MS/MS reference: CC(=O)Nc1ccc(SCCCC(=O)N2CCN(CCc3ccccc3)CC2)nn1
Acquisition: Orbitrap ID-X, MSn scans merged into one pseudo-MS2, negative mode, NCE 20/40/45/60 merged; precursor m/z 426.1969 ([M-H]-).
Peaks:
40.0191 48 C2H2N-
41.0031 32 C2HO-
41.9984 418 CNO-
56.9803 182 C2HS-
57.9755 79
73.9705 176
82.0298 448 C4H4NO-
92.0254 49 C4H2N3-
94.0411 139 C4H4N3-
95.9914 113 C4H2NS-
96.9991 999 C4H3NS-
98.0071 35 C4H4NS-
123.9863 61
125.0050 59 C4H3N3S-
126.0132 596 C4H4N3S-
136.0508 32 C6H6N3O-
151.9923 688 C5H2N3OS-
167.0153 523
168.0236 678 C6H6N3OS-
426.1969 314 C22H28N5O2S-
